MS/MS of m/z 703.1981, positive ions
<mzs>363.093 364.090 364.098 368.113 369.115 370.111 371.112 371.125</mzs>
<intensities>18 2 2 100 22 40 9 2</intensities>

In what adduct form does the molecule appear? [2M+Na]+
What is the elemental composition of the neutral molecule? C16H15F3N2O3
Instrument: Bruker timsTOF Pro 2
CE: 60 eV
CCS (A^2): 259.7
